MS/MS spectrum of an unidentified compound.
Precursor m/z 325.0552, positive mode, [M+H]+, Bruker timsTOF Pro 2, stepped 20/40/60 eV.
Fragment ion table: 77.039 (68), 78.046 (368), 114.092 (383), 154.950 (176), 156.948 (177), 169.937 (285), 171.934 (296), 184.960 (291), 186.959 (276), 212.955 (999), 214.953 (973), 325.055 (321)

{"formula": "C14H17BrN2O2", "groups": "amide; methoxy; nitrile; benzene ring; aryl bromide", "name": "2-bromo-N-(3-cyano-2,2-dimethylpropyl)-5-methoxybenzamide", "smiles": "c1(Br)ccc(OC)cc1C(=O)NCC(C)(C)CC#N"}
